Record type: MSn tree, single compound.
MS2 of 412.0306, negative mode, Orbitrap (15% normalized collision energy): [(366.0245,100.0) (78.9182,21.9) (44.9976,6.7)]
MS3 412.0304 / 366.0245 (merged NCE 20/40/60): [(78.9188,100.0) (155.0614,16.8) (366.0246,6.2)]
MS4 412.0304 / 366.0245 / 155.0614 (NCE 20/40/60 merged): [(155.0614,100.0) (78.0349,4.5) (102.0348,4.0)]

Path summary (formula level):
C19H15BrN3O3-, minus CH2O2 gives C18H13BrN3O-, minus C8H6BrNO gives C10H7N2-
Which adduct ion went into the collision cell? [M+HCOO]-. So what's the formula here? C18H14BrN3O. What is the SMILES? c1ncccc1-c1ccc(C(=O)NCc2ccccc2Br)cn1. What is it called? N-[(2-BROMOPHENYL)METHYL]-[2,3'-BIPYRIDINE]-5-CARBOXAMIDE.
